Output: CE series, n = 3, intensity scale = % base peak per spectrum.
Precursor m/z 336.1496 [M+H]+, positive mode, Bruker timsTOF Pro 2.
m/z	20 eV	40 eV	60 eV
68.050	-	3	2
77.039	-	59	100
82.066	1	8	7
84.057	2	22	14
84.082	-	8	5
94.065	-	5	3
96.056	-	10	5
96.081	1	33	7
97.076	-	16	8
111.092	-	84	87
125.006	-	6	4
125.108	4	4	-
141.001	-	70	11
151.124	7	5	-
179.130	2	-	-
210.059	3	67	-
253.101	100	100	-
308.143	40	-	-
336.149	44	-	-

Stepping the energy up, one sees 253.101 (C12H17N2O2S+) lose its lead to 77.039 (C6H5+).
1. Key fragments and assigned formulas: 253.101 C12H17N2O2S+; 210.059 C10H12NO2S+; 141.001 C6H5O2S+; 111.092 C6H11N2+; 97.076 C5H9N2+; 96.081 C6H10N+; 84.057 C3H6N3+; 77.039 C6H5+
2. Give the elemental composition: C15H21N5O2S
3. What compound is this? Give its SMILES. Cn1nncc1CN1CCC(NS(=O)(=O)c2ccccc2)CC1
4. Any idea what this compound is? N-{1-[(1-methyl-1H-1,2,3-triazol-5-yl)methyl]piperidin-4-yl}benzenesulfonamide
